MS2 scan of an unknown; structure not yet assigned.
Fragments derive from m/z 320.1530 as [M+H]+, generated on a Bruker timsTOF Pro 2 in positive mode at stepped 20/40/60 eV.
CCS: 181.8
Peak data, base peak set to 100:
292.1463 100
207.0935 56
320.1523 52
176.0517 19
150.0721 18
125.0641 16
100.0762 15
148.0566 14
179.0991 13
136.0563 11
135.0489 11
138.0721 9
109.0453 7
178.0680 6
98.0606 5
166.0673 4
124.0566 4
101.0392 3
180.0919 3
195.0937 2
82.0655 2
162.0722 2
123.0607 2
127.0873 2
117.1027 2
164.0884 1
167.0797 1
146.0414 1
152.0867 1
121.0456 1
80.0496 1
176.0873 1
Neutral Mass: 319.1445
Precursor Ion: C15H19FN5O2+
Fragments: 109.0453 C7H6F+, 100.0762 C5H10NO+, 98.0606 C5H8NO+
Diagnostic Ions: 109.0453 = fluorobenzyl
Formula: C15H18FN5O2
Rdbe: 9
Groups: amide; secondary amine; benzene ring; morpholine; aryl fluoride
Name: 1-(4-fluoro-2-methylphenyl)-N-[(morpholin-2-yl)methyl]-1H-1,2,3-triazole-4-carboxamide
Smiles: Cc1cc(F)ccc1-n1cc(C(=O)NCC2CNCCO2)nn1
